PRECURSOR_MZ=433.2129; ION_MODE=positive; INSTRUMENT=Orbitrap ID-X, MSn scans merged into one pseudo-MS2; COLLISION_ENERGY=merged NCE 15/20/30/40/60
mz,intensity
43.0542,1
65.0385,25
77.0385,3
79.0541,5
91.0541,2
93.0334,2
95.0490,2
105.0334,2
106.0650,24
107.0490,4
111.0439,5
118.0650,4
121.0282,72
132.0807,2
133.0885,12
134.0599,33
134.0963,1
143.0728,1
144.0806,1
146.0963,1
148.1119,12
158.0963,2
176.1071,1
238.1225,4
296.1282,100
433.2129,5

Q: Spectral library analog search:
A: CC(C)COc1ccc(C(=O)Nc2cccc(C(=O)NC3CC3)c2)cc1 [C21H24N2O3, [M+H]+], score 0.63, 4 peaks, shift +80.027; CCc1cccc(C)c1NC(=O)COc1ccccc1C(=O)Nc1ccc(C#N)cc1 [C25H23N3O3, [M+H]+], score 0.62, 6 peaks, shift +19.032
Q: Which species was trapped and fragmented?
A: [M+H]+
Q: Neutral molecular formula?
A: C26H28N2O4
Q: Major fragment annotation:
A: 296.1282 C18H18NO3+; 134.0599 C8H8NO+; 121.0282 C7H5O2+; 106.0650 C7H8N+; 65.0385 C5H5+
Q: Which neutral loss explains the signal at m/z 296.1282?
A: C8H11NO
Q: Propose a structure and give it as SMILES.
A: c1cccc(C(C)C)c1NC(=O)COc1ccc(C(=O)Nc2ccccc2OCC)cc1
